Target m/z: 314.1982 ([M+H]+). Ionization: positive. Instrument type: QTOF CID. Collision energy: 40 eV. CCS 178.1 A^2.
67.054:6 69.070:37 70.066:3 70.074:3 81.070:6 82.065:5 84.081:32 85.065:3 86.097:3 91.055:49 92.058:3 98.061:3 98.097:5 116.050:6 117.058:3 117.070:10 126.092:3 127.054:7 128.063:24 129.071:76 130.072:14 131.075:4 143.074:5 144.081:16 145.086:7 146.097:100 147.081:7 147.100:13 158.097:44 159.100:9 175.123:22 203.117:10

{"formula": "C17H23N5O", "smiles": "CC(NC(=O)Cn1nnnc1CCCc1ccccc1)C1CC1"}
